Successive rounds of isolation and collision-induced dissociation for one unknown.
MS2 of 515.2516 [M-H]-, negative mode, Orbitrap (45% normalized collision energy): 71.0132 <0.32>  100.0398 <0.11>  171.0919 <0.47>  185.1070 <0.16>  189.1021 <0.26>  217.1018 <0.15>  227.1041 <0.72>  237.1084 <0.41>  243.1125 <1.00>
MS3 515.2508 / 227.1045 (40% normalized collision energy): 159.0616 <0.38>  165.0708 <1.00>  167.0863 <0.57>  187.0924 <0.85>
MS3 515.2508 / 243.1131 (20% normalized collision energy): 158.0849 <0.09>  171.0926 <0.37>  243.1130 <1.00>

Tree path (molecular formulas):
C29H34F3N2O3-, minus C16H20N2O3 gives C13H14F3-
C29H34F3N2O3-, minus C15H19F3O gives C14H15N2O2-
Question: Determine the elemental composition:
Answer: C29H35F3N2O3
Question: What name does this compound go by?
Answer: Siponimod
Question: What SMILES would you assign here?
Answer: CCc1cc(C(C)=NOCc2ccc(C3CCCCC3)c(C(F)(F)F)c2)ccc1CN1CC(C(=O)O)C1
